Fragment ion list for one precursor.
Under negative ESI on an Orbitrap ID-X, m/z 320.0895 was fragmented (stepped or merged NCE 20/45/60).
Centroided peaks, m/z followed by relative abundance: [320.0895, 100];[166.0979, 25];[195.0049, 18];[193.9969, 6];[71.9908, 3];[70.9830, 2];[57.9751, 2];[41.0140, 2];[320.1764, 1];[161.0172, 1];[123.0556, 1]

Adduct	[M-H]-
Neutral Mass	321.0970
Precursor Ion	C15H18N3OS2-
Fragments	195.0049 C8H7N2S2-; 193.9969 C8H6N2S2-
Formula	C15H19N3OS2
Rdbe	8
Groups	amide; secondary amine; pyrrolidine; thiophene; thiazole
Smiles	Cc1ccc(-c2csc(NC(=O)CCC3CCNC3)n2)s1
